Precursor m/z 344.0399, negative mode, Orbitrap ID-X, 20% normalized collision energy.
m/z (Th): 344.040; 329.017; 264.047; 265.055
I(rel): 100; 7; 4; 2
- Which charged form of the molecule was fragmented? [M-H]-
- If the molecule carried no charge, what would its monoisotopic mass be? 345.0471
- Formulas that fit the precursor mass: C17H12FNO4S (+0.2 ppm), C10H18ClFN3O3PS (-2.1 ppm), C8H12F5NO8 (-3.3 ppm), C9H12Cl2F3N7 (-3.4 ppm), C12H7N7O6 (+4.0 ppm); 54 CHNOPSFCl formulas within 5 ppm
- Best-fit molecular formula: C17H12FNO4S
- MS2 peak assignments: 329.017 C16H8FNO4S-, 264.047 C16H7FNO2-
- Which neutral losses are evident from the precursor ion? CH3 (a methyl radical) to 329.017
- Translate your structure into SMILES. c1cc(Oc2cc(F)cc(C#N)c2)c2c(c1S(C)(=O)=O)C(=O)CC2
